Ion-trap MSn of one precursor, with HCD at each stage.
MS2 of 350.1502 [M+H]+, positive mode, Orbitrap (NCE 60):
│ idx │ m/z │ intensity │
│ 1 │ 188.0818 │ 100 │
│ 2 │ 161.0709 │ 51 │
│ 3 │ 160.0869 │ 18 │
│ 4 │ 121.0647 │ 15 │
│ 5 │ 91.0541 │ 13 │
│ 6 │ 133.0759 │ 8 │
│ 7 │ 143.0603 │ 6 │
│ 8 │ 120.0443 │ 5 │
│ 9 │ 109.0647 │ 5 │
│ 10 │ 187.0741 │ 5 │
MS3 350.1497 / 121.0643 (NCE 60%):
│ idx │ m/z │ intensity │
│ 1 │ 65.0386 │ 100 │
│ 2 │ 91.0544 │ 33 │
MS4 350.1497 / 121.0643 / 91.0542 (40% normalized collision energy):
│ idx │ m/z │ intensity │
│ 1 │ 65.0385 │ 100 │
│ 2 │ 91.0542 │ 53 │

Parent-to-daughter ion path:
C20H20N3O3+, minus C12H11N3O2 gives C8H9O+, minus CH2O gives C7H7+
Q: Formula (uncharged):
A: C20H19N3O3
Q: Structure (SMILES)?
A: Oc1cccc(-c2ncc(NC(=O)CCc3ccccc3OC)cn2)c1
